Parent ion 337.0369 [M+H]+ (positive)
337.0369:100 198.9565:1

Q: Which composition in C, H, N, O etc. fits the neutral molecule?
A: C15H17BrN2S
Q: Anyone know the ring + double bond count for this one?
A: 8
Q: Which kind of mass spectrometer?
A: Orbitrap ID-X
Q: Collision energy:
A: 20% (normalized)
